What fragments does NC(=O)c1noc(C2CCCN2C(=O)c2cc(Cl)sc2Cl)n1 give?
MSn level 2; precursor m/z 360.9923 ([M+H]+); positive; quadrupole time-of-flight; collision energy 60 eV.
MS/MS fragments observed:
| m/z | rel. int. |
|---|---|
| 106.946 | 64 |
| 115.951 | 5 |
| 119.085 | 9 |
| 150.918 | 38 |
| 178.912 | 100 |
| 216.049 | 8 |
CCS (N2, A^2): 182.2
